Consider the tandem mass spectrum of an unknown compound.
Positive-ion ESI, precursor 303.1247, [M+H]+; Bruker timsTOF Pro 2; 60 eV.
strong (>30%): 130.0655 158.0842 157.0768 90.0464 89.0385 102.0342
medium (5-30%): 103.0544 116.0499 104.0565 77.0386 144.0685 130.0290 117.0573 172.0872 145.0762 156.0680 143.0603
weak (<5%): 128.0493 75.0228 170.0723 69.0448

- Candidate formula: C18H14N4O
- Groups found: amide, nitrile, benzene ring, imidazole
- Which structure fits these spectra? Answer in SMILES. N#Cc1ccc(C(=O)NCc2ccc(-n3ccnc3)cc2)cc1
